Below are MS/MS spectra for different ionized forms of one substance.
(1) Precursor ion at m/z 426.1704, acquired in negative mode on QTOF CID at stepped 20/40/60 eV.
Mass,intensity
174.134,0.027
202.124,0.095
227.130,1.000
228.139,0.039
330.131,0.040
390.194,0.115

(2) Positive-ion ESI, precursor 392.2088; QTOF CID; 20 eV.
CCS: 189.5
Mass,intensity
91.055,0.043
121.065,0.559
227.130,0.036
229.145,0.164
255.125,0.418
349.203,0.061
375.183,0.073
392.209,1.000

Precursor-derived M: 391.2010 from 426.1704 as [M+Cl]-; 391.2015 from 392.2088 as [M+H]+.
- Deduce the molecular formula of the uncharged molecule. C22H25N5O2
- Which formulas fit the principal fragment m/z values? from the [M+H]+ precursor, 375.183 C22H23N4O2+; 255.125 C14H15N4O+; 229.145 C13H17N4+; 121.065 C8H9O+; 91.055 C7H7+
- Inferred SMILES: COc1ccccc1CNC(=O)N1CCCC(c2n[nH]c(-c3ccccc3)n2)C1
